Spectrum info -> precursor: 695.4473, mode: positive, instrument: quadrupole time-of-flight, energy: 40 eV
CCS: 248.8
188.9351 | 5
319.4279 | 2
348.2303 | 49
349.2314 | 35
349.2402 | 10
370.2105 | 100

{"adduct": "[2M+H]+", "formula": "C19H29N3O3"}
